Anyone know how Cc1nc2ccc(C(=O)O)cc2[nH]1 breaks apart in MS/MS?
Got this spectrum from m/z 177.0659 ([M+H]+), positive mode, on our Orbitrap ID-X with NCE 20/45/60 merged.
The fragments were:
65.0383/23  86.0032/2  92.0492/35  104.0491/3  131.0601/11[C8H7N2+]  132.0679/3[C8H8N2+]  133.0758/21[C8H9N2+]  159.0547/2[C9H7N2O+]  177.0659/100[C9H9N2O2+]
